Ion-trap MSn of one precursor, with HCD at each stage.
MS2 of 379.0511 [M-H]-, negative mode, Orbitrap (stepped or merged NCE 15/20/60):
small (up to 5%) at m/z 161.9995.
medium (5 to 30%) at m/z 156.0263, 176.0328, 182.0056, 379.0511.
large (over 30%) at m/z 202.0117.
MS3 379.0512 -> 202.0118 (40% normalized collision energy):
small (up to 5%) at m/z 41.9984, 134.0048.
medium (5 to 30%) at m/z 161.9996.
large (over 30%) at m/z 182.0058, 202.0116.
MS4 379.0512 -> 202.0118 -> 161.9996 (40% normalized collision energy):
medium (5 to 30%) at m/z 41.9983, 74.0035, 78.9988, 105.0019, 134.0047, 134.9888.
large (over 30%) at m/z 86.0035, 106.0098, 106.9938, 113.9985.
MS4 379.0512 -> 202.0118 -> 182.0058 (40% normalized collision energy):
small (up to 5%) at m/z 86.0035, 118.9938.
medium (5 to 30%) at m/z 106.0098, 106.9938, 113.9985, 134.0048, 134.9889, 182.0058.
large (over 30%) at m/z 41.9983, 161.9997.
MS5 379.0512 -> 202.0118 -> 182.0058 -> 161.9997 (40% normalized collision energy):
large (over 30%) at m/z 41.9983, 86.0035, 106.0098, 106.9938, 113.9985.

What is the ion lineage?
C15H9F6N2O3- -(C7H6F3NO)-> C8H3F3NO2- -(F2H2)-> C8HFNO2-
C15H9F6N2O3- -(C7H6F3NO)-> C8H3F3NO2- -(FH)-> C8H2F2NO2- -(FH)-> C8HFNO2-
Formula	C15H10F6N2O3
Smiles	O=C(Nc1cc(C(F)(F)F)ccc1O)Nc1cc(C(F)(F)F)ccc1O
